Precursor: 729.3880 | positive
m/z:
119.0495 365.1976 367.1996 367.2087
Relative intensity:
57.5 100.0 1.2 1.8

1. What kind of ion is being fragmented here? [2M+H]+
2. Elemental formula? C21H24N4O2
3. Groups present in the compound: amide; benzene ring; piperidine; pyrimidine
4. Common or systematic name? 2-cyclopropyl-N-[1-(4-methylbenzoyl)piperidin-4-yl]pyrimidine-5-carboxamide
5. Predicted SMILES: Cc1ccc(C(=O)N2CCC(NC(=O)c3cnc(C4CC4)nc3)CC2)cc1
6. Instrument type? Bruker timsTOF Pro 2
7. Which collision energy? 20/40/60 eV combined
8. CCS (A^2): 267.1
